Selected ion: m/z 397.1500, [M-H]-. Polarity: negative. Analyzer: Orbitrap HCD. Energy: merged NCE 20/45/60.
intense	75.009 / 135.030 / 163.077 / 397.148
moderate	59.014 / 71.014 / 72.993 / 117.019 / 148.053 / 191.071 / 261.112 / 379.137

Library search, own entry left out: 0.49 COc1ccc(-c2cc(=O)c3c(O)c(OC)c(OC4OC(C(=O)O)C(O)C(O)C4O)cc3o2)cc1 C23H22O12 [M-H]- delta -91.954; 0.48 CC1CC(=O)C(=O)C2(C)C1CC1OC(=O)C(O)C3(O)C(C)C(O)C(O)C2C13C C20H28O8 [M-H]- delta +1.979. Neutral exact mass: 398.1577. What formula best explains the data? C19H26O9. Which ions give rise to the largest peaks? 261.112 C15H17O4-; 191.071 C11H11O3-; 163.077 C10H11O2-; 148.053 C9H8O2-; 135.030 C4H7O5-; 75.009 C2H3O3-; 72.993 C2HO3-; 59.014 C2H3O2-. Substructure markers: 59.014 = acetate or sugar cross-ring ion. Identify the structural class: Prenol lipids / Sesquiterpenoids. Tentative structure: C=C(COC(=O)C(O)C(O)CO)C12OC1C1(C)C(=CC2=O)C(O)C(O)CC1C.
